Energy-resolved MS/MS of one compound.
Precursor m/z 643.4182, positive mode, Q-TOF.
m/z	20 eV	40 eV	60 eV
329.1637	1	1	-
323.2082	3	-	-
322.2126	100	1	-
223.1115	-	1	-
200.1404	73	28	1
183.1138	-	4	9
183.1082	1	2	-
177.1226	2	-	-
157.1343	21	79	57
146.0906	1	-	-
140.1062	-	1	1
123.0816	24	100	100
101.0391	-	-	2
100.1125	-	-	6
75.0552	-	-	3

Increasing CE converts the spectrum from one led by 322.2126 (C17H28N3O3+) to one led by 123.0816 (C8H11O+).
Ion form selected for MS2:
[2M+H]+
What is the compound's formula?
C17H27N3O3
Resolved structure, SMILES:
Cc1cc(C(C)NC(=O)NCC(=O)NC2CCCCC2)c(C)o1
